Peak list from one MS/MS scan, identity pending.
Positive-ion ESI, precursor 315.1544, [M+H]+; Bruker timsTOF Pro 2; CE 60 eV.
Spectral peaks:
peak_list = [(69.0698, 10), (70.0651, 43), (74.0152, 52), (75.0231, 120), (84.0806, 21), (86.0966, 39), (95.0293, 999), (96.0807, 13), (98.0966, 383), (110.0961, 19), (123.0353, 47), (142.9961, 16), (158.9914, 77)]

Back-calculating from [M+H]+, 315.1544 - 1.0073 yields a neutral mass of 314.1471 Da.
38 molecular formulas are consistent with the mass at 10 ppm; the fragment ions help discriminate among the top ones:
C13H17F3N6 +1.4 ppm, 95%
C15H23FN2O2S +2.2 ppm, 100%
C15H26N2OS2 -4.9 ppm, 92%
C18H22N2OS +5.9 ppm, 97%
C15H20F2N2O3 +9.3 ppm, 95%
Preferred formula C15H23FN2O2S -- +2.2 ppm, RDBE 5, strongest fragment support.
Going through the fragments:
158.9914 C6H4FO2S+, loss of C9H20N2
98.0966 C6H12N+, loss of C9H12FNO2S
95.0293 C6H4F+, loss of C9H20N2O2S
86.0966 C5H12N+, loss of C10H12FNO2S
75.0231 C6H3+, loss of C9H21FN2O2S
74.0152 C6H2+, loss of C9H22FN2O2S
70.0651 C4H8N+, loss of C11H16FNO2S
Which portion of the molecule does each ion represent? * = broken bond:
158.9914 *S(=O)(=O)c1ccc(F)cc1
98.0966 *CN1CCCCC1
95.0293 *c1ccc(F)cc1
86.0966 *N1CCCCC1
Output: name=4-fluoro-N-[2-methyl-3-(piperidin-1-yl)propyl]benzene-1-sulfonamide; formula=C15H23FN2O2S; smiles=CC(CNS(=O)(=O)c1ccc(F)cc1)CN1CCCCC1
